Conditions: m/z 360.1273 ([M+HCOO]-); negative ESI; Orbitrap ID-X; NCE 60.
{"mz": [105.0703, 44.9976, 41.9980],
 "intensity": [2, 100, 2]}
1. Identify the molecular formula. C18H21NO2S
2. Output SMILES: Cc1cccc(CC(=O)NCC2(O)CCCc3sccc32)c1
